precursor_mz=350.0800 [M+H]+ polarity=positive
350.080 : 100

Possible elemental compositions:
C18H12ClN5O (-0.9 ppm), C15H15N3O5S (-1.5 ppm), C23H11NO3 (-3.4 ppm), C21H10F3NO (+3.7 ppm); 51 CHNOPSFCl formulas within 5 ppm
Which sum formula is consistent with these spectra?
C18H12ClN5O
Precursor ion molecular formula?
C18H13ClN5O+
MS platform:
Orbitrap ID-X
CE:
20% (normalized)
